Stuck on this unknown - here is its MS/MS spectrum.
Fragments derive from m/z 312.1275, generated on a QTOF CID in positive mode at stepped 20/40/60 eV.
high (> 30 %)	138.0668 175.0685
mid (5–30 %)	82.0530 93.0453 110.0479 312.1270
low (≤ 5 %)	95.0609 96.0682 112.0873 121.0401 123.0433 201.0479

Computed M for [M+H]+: 312.1275 - 1.0073 = 311.1202
Candidates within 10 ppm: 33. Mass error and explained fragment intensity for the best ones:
C13H15F2N5O2 +2.7 ppm, 100%
C8H16ClF2N9 +5.5 ppm, 100%
C16H14FN5O +6.4 ppm, 100%
C12H17N5O5 -8.8 ppm, 100%
Peak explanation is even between C13H15F2N5O2 and C12H17N5O5. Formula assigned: C13H15F2N5O2 (+2.7 ppm, RDBE 8).
What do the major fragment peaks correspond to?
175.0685 C7H9F2N2O+, loss of C6H7N3O
121.0401 C6H5N2O+, loss of C7H11F2N3O
95.0609 C5H7N2+, loss of C8H9F2N3O2
93.0453 C5H5N2+, loss of C8H11F2N3O2
82.0530 C4H6N2+, loss of C9H10F2N3O2
Cleaved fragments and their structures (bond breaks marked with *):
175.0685 *Nc1cccc(OCC(F)F)n1
95.0609 *c1c(C)n[nH]c1C
93.0453 *c1c(C)n[nH]c1C
The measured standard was 1-[6-(2,2-difluoroethoxy)pyridin-2-yl]-3-(3,5-dimethyl-1H-pyrazol-4-yl)urea (C13H15F2N5O2), SMILES Cc1n[nH]c(C)c1NC(=O)Nc1cccc(OCC(F)F)n1.
